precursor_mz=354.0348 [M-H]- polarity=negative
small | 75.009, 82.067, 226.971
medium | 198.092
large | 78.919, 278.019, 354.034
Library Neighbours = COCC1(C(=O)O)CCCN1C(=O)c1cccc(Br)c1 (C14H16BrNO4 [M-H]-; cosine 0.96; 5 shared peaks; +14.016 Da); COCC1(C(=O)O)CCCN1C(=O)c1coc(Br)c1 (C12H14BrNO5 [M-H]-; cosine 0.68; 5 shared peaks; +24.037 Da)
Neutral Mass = 355.0419
Formula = C15H18BrNO4
Precursor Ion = C15H17BrNO4-
Smiles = COCC1(C(=O)O)CCCN1C(=O)c1ccc(C)c(Br)c1
Instrument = Bruker timsTOF Pro 2
Collision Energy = stepped 20/40/60 eV
Ccs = 172.8
